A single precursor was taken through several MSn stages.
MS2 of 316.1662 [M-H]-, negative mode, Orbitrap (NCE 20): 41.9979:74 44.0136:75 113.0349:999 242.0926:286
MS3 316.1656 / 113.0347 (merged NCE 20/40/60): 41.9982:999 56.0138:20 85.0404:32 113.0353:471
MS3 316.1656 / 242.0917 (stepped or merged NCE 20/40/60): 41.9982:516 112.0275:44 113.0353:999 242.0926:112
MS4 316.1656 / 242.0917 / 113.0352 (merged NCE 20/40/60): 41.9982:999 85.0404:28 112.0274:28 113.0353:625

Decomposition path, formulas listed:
C17H22N3O3-, minus C13H17NO gives C4H5N2O2-
C17H22N3O3-, minus C4H10O gives C13H12N3O2-, minus C9H7N gives C4H5N2O2-
What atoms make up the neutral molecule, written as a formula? C17H23N3O3. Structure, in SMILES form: CNC(=O)C(Cc1c[nH]c2ccccc12)NC(=O)OC(C)(C)C.
